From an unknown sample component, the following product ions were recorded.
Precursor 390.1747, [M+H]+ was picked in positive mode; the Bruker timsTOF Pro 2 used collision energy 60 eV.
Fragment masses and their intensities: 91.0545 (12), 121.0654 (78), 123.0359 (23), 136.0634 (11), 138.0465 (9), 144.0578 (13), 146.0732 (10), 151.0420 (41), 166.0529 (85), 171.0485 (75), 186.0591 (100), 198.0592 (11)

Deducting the [M+H]+ adduct from the precursor gives 390.1747 - 1.0073 = 389.1674 Da.
Mass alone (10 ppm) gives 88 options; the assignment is C19H21F2N5O2, error +2.8 ppm, RDBE 11.
Given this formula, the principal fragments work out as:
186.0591 C6H6F2N5+, loss of C13H16O2
171.0485 C6H5F2N4+, loss of C13H17NO2
166.0529 C6H5FN5+, loss of C13H17FO2
151.0420 C6H4FN4+, loss of C13H18FNO2
91.0545 C7H7+, loss of C12H15F2N5O2
These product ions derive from COc1ccc(C2(CNc3ccc4nnc(C(F)F)n4n3)CCOCC2)cc1, molecular formula C19H21F2N5O2.
